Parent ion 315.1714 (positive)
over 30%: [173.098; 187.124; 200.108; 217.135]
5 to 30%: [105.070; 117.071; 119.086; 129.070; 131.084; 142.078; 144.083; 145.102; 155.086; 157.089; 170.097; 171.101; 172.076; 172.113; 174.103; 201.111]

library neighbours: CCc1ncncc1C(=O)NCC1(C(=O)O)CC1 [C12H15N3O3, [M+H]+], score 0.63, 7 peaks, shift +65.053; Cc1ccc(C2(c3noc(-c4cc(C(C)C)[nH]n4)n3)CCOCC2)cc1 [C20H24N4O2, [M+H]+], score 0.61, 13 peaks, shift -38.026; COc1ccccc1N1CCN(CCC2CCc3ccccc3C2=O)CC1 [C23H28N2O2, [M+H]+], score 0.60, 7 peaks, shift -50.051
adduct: [M+H]+
formula: C18H22N2O3
fragments: 217.135 C13H17N2O+; 187.124 C12H15N2+; 173.098 C12H13O+; 117.071 C9H9+; 105.070 C8H9+
groups: benzene ring
smiles: Cc1ccc(C2(c3noc(C4CCCO4)n3)CCOCC2)cc1
instrument: Bruker timsTOF Pro 2
collision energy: 40 eV
ccs: 171.4
